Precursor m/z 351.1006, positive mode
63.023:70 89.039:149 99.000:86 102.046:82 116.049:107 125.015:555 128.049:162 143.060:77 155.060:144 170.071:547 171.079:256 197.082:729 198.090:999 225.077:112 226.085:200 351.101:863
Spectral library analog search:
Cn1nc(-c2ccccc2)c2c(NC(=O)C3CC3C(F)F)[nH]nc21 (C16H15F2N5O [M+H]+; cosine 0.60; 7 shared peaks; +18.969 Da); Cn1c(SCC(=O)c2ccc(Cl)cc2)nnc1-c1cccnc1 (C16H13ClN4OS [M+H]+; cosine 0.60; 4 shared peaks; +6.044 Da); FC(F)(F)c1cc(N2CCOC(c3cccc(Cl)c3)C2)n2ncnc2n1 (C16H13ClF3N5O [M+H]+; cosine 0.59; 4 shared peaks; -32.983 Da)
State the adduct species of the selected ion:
[M+H]+
neutral_monoisotopic_mass:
350.0934
Which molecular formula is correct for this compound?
C19H15ClN4O
Substructure-indicative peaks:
125.015 = chlorobenzyl
Structure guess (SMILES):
Nc1n[nH]c2cc(-c3ccc(=O)n(Cc4cccc(Cl)c4)c3)ccc12
Instrument:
Orbitrap ID-X, MSn scans merged into one pseudo-MS2
Energy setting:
merged NCE 20/40/60
